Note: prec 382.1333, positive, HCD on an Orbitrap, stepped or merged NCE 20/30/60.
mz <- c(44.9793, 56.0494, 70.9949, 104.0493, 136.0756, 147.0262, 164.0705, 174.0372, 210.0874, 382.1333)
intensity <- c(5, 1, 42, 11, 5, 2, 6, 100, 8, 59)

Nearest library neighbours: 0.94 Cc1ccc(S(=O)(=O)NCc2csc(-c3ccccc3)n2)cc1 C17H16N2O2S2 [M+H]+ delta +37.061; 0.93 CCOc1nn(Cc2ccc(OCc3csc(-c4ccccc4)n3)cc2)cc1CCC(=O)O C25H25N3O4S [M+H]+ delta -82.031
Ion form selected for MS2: [M+H]+
Formula: C19H19N5O2S
Formula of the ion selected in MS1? C19H20N5O2S+
Q: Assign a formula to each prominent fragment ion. 174.0372 C10H8NS+
Anyone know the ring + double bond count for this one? 13
What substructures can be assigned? amide, benzene ring, morpholine, thiazole
Compound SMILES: O=C(NCc1csc(-c2ccccc2)n1)c1ccc(N2CCOCC2)nn1
